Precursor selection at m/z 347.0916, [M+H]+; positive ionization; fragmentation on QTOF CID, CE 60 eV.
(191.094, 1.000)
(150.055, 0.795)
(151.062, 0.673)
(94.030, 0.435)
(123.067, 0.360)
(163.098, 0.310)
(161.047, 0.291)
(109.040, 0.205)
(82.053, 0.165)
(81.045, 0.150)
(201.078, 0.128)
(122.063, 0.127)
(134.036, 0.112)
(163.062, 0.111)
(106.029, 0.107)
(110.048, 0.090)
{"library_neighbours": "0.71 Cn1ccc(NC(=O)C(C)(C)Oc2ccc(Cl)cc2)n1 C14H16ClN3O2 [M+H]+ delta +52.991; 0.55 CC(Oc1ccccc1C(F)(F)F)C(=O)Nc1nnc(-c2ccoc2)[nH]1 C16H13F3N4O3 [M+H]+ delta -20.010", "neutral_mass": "346.0833", "formula": "C16H15ClN4O3", "fragments": "201.078 C10H9N4O+, 163.098 C8H11N4+, 161.047 C7H5N4O+, 151.062 C6H7N4O+, 123.067 C5H7N4+", "groups": "amide, benzene ring, furan, aryl chloride", "smiles": "CC(C)(Oc1ccc(Cl)cc1)C(=O)Nc1nnc(-c2ccoc2)[nH]1"}
